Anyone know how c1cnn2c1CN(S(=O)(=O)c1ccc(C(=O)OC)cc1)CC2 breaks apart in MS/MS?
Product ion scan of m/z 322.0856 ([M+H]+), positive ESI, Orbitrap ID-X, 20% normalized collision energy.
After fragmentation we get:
LARGE (>30%) at m/z 322.0856.
MEDIUM (5-30%) at m/z 308.0701.
SMALL (<5%) at m/z 122.0715.
